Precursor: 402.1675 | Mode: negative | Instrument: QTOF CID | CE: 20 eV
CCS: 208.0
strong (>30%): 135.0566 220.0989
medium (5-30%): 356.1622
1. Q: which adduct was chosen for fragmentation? [M+HCOO]-
2. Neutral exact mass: 357.1689
3. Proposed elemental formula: C19H23N3O4
4. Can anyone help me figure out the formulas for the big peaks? 356.1622 C19H22N3O4-, 220.0989 C12H14NO3-, 135.0566 C7H7N2O-
5. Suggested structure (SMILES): c1ccn(C2C(O)CC2NC(=O)c2ccc(OC3CCOCC3)cc2)n1
6. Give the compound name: N-[(1S,2R,3R)-3-hydroxy-2-(1H-pyrazol-1-yl)cyclobutyl]-4-(oxan-4-yloxy)benzamide
